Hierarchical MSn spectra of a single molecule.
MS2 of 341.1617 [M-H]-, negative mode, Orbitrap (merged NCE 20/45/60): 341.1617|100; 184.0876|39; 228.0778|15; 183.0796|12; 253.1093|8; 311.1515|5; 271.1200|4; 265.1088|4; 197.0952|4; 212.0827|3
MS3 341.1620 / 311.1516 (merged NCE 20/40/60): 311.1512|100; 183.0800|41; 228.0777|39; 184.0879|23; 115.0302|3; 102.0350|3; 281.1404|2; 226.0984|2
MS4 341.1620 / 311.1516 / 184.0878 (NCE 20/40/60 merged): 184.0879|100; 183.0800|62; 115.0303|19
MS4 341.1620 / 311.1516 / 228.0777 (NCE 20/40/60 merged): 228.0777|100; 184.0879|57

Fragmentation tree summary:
C18H21N4O3-, minus CH2O gives C17H19N4O2-, minus C6H9NO2 gives C11H10N3-
C18H21N4O3-, minus CH2O gives C17H19N4O2-, minus C5H9N gives C12H10N3O2-
Molecular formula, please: C18H22N4O3. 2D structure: O=C(c1ccc(-c2n[nH]c(C3CC3)n2)cc1)N1CCOCC1CCO.
